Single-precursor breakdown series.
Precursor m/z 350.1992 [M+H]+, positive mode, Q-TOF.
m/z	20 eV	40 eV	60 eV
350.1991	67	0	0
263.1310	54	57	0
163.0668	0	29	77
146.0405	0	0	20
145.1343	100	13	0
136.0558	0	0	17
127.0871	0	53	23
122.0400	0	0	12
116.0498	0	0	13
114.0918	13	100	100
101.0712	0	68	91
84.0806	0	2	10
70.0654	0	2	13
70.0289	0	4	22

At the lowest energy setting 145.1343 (C7H17N2O+) is the base peak; at the highest, 114.0918 (C6H12NO+) is.
1. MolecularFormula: C17H24FN5O2
2. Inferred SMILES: C(CN(C)C(=O)NCCNc1cccc(F)c1C#N)N1CCOCC1
